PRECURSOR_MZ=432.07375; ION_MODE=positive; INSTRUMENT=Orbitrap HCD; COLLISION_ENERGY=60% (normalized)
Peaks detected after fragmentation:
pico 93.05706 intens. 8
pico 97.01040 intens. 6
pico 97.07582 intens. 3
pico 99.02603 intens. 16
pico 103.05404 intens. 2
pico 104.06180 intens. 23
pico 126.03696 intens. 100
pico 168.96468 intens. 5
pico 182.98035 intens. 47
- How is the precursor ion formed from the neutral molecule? [M+H]+
- So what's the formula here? C20H22BrN3OS
- Structure, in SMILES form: Cc1cc(C)n(C(CNC(=O)CCc2ccccc2Br)c2cccs2)n1
